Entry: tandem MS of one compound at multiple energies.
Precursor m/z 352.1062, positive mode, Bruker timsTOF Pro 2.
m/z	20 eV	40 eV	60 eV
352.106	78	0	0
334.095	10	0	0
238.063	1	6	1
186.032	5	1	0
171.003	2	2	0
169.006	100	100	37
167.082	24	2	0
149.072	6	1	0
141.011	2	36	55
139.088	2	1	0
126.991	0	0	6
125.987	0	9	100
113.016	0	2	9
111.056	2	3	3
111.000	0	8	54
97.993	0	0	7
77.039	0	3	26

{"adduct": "[M+H]+", "fragments": "169.006 C8H6ClO2+, 167.082 C8H11N2O2+, 141.011 C7H6ClO+, 111.000 C6H4Cl+, 77.039 C6H5+", "formula": "C16H18ClN3O4", "smiles": "COc1cc(Cl)cc(C(=O)NC2COCC2Oc2cnn(C)c2)c1"}
